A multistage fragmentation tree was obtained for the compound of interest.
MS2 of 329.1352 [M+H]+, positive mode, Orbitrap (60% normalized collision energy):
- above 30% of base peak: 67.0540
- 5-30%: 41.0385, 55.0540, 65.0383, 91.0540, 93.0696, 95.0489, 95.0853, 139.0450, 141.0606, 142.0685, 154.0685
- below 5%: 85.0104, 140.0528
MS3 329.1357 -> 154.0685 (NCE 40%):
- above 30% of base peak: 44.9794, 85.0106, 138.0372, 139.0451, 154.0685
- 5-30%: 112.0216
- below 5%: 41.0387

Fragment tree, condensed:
C15H25N2O2S2+ -(C7H13NO2S)-> C8H12NS+
Formula: C15H24N2O2S2. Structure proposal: CC(C)c1nc(CCNS(=O)(=O)CC2CC3(CC3)C2)cs1. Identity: N-{2-[2-(propan-2-yl)-1,3-thiazol-4-yl]ethyl}-1-{spiro[2.3]hexan-5-yl}methanesulfonamide.
